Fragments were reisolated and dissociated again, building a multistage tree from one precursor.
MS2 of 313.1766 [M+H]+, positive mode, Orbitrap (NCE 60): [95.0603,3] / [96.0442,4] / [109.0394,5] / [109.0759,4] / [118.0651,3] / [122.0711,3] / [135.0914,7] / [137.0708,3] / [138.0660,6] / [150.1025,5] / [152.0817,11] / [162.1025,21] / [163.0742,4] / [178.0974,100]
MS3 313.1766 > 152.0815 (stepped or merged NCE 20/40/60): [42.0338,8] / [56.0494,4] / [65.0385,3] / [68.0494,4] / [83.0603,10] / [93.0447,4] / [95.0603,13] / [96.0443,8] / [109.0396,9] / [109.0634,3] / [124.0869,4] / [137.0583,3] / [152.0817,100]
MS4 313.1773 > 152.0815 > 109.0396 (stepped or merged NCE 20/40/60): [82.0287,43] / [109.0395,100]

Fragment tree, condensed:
C16H21N6O+ -(C9H11N3)-> C7H10N3O+ -(C2H5N)-> C5H5N2O+
{"formula": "C16H20N6O", "smiles": "COc1ccnc(N2CCN(c3cc(C4CC4)ncn3)CC2)n1"}
